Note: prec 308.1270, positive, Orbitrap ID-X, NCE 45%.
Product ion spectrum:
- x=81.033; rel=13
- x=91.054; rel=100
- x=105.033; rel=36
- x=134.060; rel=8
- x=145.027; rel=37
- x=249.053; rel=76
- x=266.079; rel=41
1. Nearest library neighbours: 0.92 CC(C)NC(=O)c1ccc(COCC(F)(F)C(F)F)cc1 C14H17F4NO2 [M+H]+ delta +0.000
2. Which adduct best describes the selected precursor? [M+H]+
3. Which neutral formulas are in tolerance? C14H18ClN5O (-0.9 ppm), C19H17NO3 (-3.6 ppm), C10H19FN5O3P (-4.0 ppm), C17H16F3NO (+4.3 ppm), C11H19ClFN5O2 (-4.6 ppm); 20 CHNOPSFCl formulas within 5 ppm
4. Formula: C19H17NO3
5. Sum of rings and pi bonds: 12
6. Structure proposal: CCc1ccc(-n2cc(C(=O)OC)c3ccccc3c2=O)cc1
